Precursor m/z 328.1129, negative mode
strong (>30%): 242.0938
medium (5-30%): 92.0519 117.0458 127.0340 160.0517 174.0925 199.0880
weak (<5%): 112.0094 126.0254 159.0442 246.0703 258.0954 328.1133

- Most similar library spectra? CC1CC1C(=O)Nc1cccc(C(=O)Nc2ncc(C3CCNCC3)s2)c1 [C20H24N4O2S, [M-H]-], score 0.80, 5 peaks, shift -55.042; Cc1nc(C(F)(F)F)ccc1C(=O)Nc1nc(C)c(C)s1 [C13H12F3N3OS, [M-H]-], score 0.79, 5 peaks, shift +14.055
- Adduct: [M-H]-
- Formulas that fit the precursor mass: C11H18F3N3O5 (+1.0 ppm), C17H19N3O2S (+1.2 ppm), C8H18F2N7O3P (+7.6 ppm), C14H21Cl2N5 (+8.4 ppm); 54 CHNOPSFCl formulas within 10 ppm
- Formula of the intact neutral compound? C17H19N3O2S
- Structure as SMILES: Cc1nc(NC(=O)c2ccc(NC(=O)C3CC3C)cc2)sc1C
- Instrument: Bruker timsTOF Pro 2
- Collision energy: 40 eV
- Collision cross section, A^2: 191.2
